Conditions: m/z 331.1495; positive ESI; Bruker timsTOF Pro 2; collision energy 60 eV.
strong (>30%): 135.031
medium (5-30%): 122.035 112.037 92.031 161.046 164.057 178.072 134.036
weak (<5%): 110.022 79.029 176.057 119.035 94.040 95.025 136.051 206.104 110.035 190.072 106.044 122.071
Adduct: [M+H]+
Neutral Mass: 330.1416
Precursor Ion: C13H18F3N6O+
Fragments: 164.057 C6H6N5O+; 161.046 C7H5N4O+; 135.031 C5H3N4O+; 112.037 C3H5F3N+; 92.031 C3H4F2N+
Formula: C13H17F3N6O
Rdbe: 7
Groups: tertiary amine; aniline nitrogen; pyrazole; pyrimidine; trifluoromethyl
Smiles: CC1CN(CC(F)(F)F)CCN(c2nc(=O)c3cn[nH]c3[nH]2)C1
